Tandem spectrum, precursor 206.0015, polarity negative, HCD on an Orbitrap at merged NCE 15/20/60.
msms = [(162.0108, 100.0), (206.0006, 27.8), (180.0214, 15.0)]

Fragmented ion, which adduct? [M-H]-. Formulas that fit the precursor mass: C10H6ClNO2 (+0.3 ppm), C9H6NO3P (+1.2 ppm), C5H3F2N3O4 (-1.9 ppm), C5H9ClF3NS (-4.1 ppm), C5H7Cl2N5 (+4.5 ppm); 8 CHNOPSFCl formulas within 5 ppm. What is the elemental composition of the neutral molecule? C10H6ClNO2. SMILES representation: O=C(O)c1ccc(Cl)c2ncccc12. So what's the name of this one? 8-chloroquinoline-5-carboxylic acid.
